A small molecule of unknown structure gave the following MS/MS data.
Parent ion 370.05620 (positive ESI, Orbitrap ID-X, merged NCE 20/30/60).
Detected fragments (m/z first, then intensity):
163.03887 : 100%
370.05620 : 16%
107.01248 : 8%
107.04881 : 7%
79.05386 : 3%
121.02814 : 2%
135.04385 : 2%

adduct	[M+H-H2O]+
fragments	163.03887 C9H7O3+; 107.04881 C7H7O+; 107.01248 C6H3O2+; 79.05386 C6H7+
formula	C19H17NO4S2
groups	amide, alcohol, benzene ring, thiophene
smiles	O=C(NCC(O)(c1ccsc1)c1cccs1)c1cccc2c1OCCO2
